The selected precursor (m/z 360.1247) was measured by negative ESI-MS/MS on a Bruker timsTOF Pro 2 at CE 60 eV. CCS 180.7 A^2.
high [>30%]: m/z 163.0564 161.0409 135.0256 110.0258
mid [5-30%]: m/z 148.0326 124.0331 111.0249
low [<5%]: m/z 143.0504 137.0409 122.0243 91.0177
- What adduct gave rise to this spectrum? [M-H]-
- What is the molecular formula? C19H20FNO5
- Precursor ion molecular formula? C19H19FNO5-
- Fragmentation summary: 163.0564 C10H8FO-; 161.0409 C10H6FO-; 143.0504 C10H7O-; 124.0331 C7H5FO-; 111.0249 C6H4FO-
- Top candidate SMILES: O=C(NCC1(C(=O)O)CCCC1)c1ccc(COc2ccc(F)cc2)o1
